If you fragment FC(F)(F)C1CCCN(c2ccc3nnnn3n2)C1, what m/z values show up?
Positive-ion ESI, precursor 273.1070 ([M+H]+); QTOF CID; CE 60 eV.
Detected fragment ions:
```text
77.020, 47%
77.039, 17%
83.029, 17%
91.035, 19%
95.029, 15%
97.045, 52%
103.036, 27%
190.084, 100%
```
